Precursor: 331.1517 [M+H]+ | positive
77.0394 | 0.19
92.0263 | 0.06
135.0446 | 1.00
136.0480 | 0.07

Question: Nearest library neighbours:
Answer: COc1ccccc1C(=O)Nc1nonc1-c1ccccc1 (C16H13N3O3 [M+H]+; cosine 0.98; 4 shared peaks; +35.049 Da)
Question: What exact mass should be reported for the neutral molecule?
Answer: 330.1440
Question: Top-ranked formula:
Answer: C15H18N6O3
Question: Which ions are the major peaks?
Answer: 135.0446 C8H7O2+, 77.0394 C6H5+
Question: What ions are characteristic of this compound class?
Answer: 135.0446 = methylenedioxybenzyl or methoxybenzoyl, 77.0394 = phenyl
Question: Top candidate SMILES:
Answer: COc1ccccc1C(=O)N1CCN(C(=O)Cn2cnnn2)CC1
Question: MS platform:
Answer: Bruker timsTOF Pro 2
Question: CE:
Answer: stepped 20/40/60 eV
Question: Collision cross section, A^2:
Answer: 168.7
